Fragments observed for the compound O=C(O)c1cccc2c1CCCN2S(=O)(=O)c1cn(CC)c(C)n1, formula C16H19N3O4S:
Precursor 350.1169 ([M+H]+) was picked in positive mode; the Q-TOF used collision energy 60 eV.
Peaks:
strong (>30%): 130.066 131.073 132.081 176.071
medium (5-30%): 117.058 144.044 158.060 174.056
CCS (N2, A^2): 173.8
